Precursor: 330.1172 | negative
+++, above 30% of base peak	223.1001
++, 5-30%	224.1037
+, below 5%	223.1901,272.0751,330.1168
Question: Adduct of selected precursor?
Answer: [M-H]-
Question: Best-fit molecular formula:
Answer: C18H21NO3S
Question: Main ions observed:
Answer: 223.1001 C15H13NO-
Question: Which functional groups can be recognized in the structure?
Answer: amide; methoxy; benzene ring
Question: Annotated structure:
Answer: COCCS(=O)Cc1cccc(NC(=O)c2cccc(C)c2)c1
Question: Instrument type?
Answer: Bruker timsTOF Pro 2
Question: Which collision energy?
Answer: 20 eV
Question: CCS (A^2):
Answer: 183.3
